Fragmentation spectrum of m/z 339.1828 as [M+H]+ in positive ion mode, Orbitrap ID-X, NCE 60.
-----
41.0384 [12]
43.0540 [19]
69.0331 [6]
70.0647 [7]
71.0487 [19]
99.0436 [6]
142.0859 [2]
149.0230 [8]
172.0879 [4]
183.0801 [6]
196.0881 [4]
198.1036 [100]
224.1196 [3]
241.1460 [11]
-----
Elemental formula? C16H23FN4O3
Which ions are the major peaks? 198.1036 C9H13FN3O+; 71.0487 C4H7O+; 43.0540 C3H7+
What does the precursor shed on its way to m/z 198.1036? C7H11NO2
Best-matching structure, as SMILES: CC(C)c1nc(N2CCN(C(=O)C3CCOC3)CC2)[nH]c(=O)c1F
